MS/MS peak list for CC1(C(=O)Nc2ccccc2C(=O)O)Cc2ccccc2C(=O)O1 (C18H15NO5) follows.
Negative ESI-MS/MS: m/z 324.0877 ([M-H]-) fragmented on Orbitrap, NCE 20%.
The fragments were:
|mz|intensity|
|:---|:---|
|136.0397|18|
|161.0600|4|
|236.1073|13|
|280.0972|4|
|324.0871|100|
